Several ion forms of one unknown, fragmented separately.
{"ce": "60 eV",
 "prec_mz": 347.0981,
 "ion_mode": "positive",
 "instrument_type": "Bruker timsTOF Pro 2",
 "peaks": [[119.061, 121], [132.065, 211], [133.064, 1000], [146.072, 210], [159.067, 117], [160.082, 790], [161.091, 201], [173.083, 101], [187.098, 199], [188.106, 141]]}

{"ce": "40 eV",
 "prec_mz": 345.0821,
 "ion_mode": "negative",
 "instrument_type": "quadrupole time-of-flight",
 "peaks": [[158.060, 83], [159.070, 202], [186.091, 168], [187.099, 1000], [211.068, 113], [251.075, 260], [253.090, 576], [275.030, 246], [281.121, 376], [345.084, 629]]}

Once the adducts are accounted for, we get 346.0908 from 347.0981 as [M+H]+, 346.0894 from 345.0821 as [M-H]-.
{"formula": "C16H15FN4O2S", "fragments": "from the [M-H]- precursor, 187.099 C10H11N4-", "smiles": "CCn1cnnc1-c1cccc(NS(=O)(=O)c2cccc(F)c2)c1"}
